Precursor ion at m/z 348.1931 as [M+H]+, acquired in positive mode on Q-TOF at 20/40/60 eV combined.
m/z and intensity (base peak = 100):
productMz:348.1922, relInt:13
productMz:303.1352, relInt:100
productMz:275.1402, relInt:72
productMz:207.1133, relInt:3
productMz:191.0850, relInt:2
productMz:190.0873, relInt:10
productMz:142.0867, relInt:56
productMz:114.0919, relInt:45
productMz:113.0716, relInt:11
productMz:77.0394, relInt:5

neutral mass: 347.1845
neutral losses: C2H7N (dimethylamine or ethylamine) to 303.1352
diagnostic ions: 77.0394 = phenyl
formula: C18H25N3O4
smiles: CCNC(=O)CCCC(=O)N1CCN(C(=O)Oc2ccccc2)CC1
